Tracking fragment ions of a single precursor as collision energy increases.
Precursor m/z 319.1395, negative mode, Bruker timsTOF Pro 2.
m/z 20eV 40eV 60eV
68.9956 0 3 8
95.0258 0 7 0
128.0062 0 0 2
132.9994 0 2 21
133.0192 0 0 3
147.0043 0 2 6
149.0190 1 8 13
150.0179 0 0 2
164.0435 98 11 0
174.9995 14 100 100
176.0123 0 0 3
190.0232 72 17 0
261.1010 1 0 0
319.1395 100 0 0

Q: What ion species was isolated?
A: [M-H]-
Q: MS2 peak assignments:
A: 190.0232 C6H3F3N3O-, 164.0435 C5H5F3N3-
Q: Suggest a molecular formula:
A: C13H19F3N4O2
Q: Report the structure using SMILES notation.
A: N(CC(C)(C)O)(C(=O)Nc1cn(C)nc1C(F)(F)F)C1CC1
